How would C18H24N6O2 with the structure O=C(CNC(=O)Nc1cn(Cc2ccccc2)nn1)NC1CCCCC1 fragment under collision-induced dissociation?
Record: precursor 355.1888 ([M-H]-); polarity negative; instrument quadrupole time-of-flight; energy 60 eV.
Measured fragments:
69.011 ... 65 [C2HN2O-]; 73.040 ... 20 [C2H5N2O-];
82.019 ... 22 [C3H2N2O-]; 91.055 ... 89 [C7H7-];
96.021 ... 338 [C3H2N3O-]; 110.037 ... 60 [C4H4N3O-];
143.062 ... 111 [C9H7N2-]; 153.106 ... 28;
155.118 ... 999 [C8H15N2O-]; 181.098 ... 237 [C9H13N2O2-]
CCS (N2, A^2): 193.5
